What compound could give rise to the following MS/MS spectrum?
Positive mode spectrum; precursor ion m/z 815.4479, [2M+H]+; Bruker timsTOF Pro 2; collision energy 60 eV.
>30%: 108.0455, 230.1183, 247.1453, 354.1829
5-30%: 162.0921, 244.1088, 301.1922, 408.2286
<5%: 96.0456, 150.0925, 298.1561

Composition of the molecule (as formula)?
C24H29N3O3
Title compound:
3-cyclohexaneamido-N-{[6-(cyclopropylmethoxy)pyridin-3-yl]methyl}benzamide
Please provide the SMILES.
O=C(NCc1ccc(OCC2CC2)nc1)c1cccc(NC(=O)C2CCCCC2)c1
